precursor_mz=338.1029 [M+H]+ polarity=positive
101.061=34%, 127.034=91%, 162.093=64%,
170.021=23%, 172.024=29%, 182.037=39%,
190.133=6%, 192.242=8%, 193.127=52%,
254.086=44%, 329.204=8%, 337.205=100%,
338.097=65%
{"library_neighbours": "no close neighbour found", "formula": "C17H17F2NO2S", "smiles": "O=S(=O)(Cc1c(F)cccc1F)NC1(Cc2ccccc2)CC1", "instrument": "Bruker timsTOF Pro 2", "collision_energy": "20 eV", "ccs": "176.3"}
